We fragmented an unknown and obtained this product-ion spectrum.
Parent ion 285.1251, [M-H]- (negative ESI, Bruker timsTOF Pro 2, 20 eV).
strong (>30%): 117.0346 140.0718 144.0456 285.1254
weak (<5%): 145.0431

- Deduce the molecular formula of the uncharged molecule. C16H18N2O3
- Proposed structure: CC(CO)(NC(=O)c1ocnc1-c1ccccc1)C1CC1
